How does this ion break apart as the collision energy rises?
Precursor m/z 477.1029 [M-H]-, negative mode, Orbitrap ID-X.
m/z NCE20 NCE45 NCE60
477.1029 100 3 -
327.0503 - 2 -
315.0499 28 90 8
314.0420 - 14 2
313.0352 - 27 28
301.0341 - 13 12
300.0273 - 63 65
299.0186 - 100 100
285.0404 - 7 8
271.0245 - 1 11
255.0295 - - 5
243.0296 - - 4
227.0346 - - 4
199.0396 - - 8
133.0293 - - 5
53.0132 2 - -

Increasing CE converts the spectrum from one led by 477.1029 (C22H21O12-) to one led by 299.0186 (C15H7O7-).
Determine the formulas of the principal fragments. 315.0499 C16H11O7-, 314.0420 C16H10O7-, 313.0352 C16H9O7-, 301.0341 C15H9O7-, 300.0273 C15H8O7-, 299.0186 C15H7O7-, 271.0245 C14H7O6-. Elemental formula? C22H22O12. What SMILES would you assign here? COc1c(OC2OC(CO)C(O)C(O)C2O)cc2oc(-c3ccc(O)c(O)c3)cc(=O)c2c1O. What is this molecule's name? Nepitrin.
